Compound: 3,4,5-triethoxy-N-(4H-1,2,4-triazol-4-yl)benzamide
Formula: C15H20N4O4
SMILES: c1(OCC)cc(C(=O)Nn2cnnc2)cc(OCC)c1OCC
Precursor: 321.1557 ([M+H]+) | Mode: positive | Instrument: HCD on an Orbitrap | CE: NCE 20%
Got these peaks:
WEAK [0-5%]: 151.0760; 196.0976. MEDIUM [5-30%]: 111.0305; 252.1246; 321.1573. STRONG [30-100%]: 70.0400.
